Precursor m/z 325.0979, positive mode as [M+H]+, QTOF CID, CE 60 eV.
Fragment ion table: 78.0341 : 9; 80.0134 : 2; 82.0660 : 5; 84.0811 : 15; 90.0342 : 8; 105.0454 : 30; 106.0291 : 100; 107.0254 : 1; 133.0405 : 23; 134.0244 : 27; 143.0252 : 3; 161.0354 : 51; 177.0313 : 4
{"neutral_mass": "324.0892", "precursor_ion": "C13H17N4O4S+", "fragments": "161.0354 C8H5N2O2+, 133.0405 C7H5N2O+, 84.0811 C5H10N+, 82.0660 C5H8N+", "formula": "C13H16N4O4S", "rdbe": "8", "groups": "primary amine, sulfonamide, benzene ring, pyrrolidine, pyrimidine", "smiles": "NCC1CCCN1S(=O)(=O)c1ccc2[nH]c(=O)[nH]c(=O)c2c1", "name": "6-{[2-(aminomethyl)pyrrolidin-1-yl]sulfonyl}-1,2,3,4-tetrahydroquinazoline-2,4-dione"}
